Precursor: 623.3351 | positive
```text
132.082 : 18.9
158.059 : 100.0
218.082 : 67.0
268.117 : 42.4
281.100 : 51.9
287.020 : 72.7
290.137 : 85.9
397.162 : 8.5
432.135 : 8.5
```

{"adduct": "[2M+H]+", "formula": "C18H21N3O2", "fragments": "158.059 C10H8NO+, 132.082 C9H10N+", "groups": "amide; pyridine", "smiles": "Cc1noc(C)c1C(C)CNC(=O)c1cc2c(C)cccn2c1", "instrument": "Bruker timsTOF Pro 2", "collision_energy": "60 eV", "ccs": "236.1"}
